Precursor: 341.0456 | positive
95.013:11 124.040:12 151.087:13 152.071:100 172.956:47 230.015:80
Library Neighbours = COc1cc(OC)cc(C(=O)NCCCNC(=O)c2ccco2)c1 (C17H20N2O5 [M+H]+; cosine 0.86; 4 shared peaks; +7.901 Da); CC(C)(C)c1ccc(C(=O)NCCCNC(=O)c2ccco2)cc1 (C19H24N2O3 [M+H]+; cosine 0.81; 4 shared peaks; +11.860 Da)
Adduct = [M+H]+
Formula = C15H14Cl2N2O3
Fragments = 172.956 C7H3Cl2O+, 152.071 C8H10NO2+, 151.087 C8H11N2O+
Smiles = O=C(NCCCNC(=O)c1cc(Cl)ccc1Cl)c1ccco1
Instrument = Orbitrap ID-X
Collision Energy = NCE 30%
